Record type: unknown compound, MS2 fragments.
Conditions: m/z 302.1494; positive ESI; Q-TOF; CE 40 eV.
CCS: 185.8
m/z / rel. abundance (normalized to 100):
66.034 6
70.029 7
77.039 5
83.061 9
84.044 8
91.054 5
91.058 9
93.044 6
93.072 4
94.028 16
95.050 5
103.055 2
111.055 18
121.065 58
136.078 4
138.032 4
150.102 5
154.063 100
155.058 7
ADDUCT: [M+H]+
NEUTRAL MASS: 301.1426
PRECURSOR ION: C16H20N3O3+
FRAGMENTS: 154.063 C6H8N3O2+, 121.065 C8H9O+, 111.055 C5H7N2O+, 95.050 C6H7O+, 94.028 C5H4NO+, 93.044 C5H5N2+, 83.061 C4H7N2+, 70.029 C3H4NO+
DIAGNOSTIC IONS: 91.054 = benzyl/tropylium; 77.039 = phenyl
FORMULA: C16H19N3O3
RDBE: 9
GROUPS: amide; benzene ring
SMILES: CCOc1ccc(C(C)NC(=O)c2ccc(=O)n(C)n2)cc1
